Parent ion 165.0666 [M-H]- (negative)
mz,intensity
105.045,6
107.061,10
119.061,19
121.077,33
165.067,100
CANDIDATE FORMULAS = C8H10N2O2 (-2.1 ppm)
FORMULA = C8H10N2O2
PRECURSOR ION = C8H9N2O2-
FRAGMENTS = 121.077 C7H9N2-, 119.061 C7H7N2-, 107.061 C6H7N2-, 105.045 C6H5N2-
GROUPS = carboxylic acid; pyrazole
SMILES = O=C(O)Cn1ccc(C2CC2)n1
INSTRUMENT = Orbitrap ID-X, MSn scans merged into one pseudo-MS2
COLLISION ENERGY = stepped or merged NCE 20/30/40/60
